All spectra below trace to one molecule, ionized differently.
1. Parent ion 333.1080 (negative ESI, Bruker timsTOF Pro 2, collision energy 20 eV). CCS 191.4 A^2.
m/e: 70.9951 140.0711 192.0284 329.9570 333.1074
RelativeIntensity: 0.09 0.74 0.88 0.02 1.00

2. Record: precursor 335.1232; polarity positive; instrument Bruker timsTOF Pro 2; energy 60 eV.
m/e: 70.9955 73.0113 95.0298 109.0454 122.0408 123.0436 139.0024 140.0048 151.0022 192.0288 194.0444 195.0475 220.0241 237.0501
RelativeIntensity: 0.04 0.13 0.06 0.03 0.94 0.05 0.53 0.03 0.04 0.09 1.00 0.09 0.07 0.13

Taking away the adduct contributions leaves 334.1153 from 333.1080 as [M-H]-; 334.1159 from 335.1232 as [M+H]+.
Formula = C17H19FN2O2S
Fragments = from the [M-H]- precursor, 192.0284 C10H7FNS-; 140.0711 C7H10NO2-
Smiles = Cc1nc(-c2ccc(F)cc2)sc1C(=O)NC1(CO)CCCC1
